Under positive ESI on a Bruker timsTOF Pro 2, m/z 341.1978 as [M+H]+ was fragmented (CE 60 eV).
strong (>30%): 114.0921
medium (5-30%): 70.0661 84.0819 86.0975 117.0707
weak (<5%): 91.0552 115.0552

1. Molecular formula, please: C19H24N4O2
2. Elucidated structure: O=C(Nc1cnn(CCN2CCOCC2)c1)C1(c2ccccc2)CC1
